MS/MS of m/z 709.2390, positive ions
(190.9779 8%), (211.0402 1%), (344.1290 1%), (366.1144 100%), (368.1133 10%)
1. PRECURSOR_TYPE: [2M+Na]+
2. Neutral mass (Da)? 343.1242
3. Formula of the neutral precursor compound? C19H21NO3S
4. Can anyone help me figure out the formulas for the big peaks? 366.1144 C19H21NNaO3S+, 190.9779 C7H4NaO3S+
5. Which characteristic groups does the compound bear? amide, sulfone, benzene ring
6. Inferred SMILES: CC1CN(C(=O)c2ccccc2S(=O)(=O)C(C)C)c2ccccc21
7. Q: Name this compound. 3-methyl-1-[2-(propane-2-sulfonyl)benzoyl]-2,3-dihydro-1H-indole
8. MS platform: Bruker timsTOF Pro 2
9. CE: 40 eV
10. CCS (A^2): 255.9
